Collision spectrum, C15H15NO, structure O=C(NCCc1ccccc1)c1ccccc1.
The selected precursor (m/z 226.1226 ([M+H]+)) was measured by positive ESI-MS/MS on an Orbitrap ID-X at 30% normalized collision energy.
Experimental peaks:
**STRONG** 105.0332	105.0695
**WEAK** 95.0489
